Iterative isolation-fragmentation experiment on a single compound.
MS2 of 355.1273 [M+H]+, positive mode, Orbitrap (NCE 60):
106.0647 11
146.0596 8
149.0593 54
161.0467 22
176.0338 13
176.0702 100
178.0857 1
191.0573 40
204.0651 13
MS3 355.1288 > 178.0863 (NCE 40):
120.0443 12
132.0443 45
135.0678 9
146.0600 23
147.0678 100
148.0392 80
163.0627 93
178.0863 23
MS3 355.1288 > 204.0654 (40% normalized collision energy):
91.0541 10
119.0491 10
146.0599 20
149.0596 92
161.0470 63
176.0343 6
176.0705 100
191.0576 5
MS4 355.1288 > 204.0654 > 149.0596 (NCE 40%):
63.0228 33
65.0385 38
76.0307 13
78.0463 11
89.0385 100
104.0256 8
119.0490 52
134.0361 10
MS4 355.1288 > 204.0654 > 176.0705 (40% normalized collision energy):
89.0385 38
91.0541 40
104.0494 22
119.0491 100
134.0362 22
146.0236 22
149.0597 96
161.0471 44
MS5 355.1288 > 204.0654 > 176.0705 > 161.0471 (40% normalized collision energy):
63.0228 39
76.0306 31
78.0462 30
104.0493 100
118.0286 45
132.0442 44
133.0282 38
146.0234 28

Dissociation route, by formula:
C19H19N2O5+ -(C9H7NO3)-> C10H12NO2+
C19H19N2O5+ -(C8H9NO2)-> C11H10NO3+ -(C2HNO)-> C9H9O2+
C19H19N2O5+ -(C8H9NO2)-> C11H10NO3+ -(CO)-> C10H10NO2+ -(CH3)-> C9H7NO2+
{"formula": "C19H18N2O5", "smiles": "COc1ccc(OC)c2[nH]c(C(=O)NC(C(=O)O)c3ccccc3)cc12"}
